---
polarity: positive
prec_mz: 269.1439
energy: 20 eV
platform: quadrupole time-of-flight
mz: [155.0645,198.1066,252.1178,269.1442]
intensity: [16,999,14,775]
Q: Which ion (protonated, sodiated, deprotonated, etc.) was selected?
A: [M+H]+
Q: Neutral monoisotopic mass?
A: 268.1358
Q: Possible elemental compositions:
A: C7H15F3N8 (-2.1 ppm), C12H20N4OS (+3.1 ppm), C14H18F2N2O (-7.8 ppm), C14H21ClN2O (+8.9 ppm); 17 CHNOPSFCl formulas within 10 ppm
Q: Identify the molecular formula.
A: C12H20N4OS
Q: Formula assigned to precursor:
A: C12H21N4OS+
Q: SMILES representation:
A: Cc1sc(N2CCN(C(=O)C(C)N)CC2)nc1C
